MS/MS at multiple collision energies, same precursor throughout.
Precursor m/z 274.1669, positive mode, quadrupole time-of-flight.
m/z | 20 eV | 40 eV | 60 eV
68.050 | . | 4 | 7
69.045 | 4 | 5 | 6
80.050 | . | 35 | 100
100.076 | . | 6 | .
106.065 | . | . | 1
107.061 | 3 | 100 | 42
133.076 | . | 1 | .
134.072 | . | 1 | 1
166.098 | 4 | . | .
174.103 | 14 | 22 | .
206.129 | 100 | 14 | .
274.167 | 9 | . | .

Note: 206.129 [C11H16N3O+] is the top peak at low CE, replaced by 80.050 [C5H6N+] once the energy is high.
1. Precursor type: [M+H]+
2. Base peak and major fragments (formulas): 206.129 C11H16N3O+; 174.103 C10H12N3+; 107.061 C6H7N2+; 80.050 C5H6N+
3. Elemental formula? C14H19N5O
4. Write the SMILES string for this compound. COC1CC(c2ncc[nH]2)N(Cc2cnc(C)nc2)C1
